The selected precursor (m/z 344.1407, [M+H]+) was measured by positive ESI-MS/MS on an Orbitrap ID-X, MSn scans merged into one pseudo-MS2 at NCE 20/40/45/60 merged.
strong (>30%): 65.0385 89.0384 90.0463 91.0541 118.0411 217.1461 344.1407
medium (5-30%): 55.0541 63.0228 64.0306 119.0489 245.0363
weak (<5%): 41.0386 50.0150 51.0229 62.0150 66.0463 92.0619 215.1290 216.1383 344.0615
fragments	217.1461 C14H19NO+, 91.0541 C7H7+, 90.0463 C7H6+, 89.0384 C7H5+, 65.0385 C5H5+
diagnostic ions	91.0541 = benzyl/tropylium
formula	C20H22ClNO2
smiles	CC1CCCCN1C(=O)c1cccc(COc2ccccc2Cl)c1
name	2-chlorophenyl 3-[(2-methyl-1-piperidinyl)carbonyl]benzyl ether
